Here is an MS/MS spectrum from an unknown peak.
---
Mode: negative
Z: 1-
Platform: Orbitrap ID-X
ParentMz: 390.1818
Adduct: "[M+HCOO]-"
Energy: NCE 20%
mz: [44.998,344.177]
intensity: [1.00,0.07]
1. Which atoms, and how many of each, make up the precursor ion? C23H24N3O3-
2. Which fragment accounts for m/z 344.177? C22H22N3O-
3. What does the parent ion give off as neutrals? CH2O2 (formic acid from the adduct) to 344.177
4. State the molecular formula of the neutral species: C22H23N3O
5. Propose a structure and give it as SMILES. Cc1ccccc1Cn1cc(-c2ccncc2)cc1C(=O)NCC1CC1
6. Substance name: N-(CYCLOPROPYLMETHYL)-1-[(2-METHYLPHENYL)METHYL]-4-(PYRIDIN-4-YL)-1H-PYRROLE-2-CARBOXAMIDE
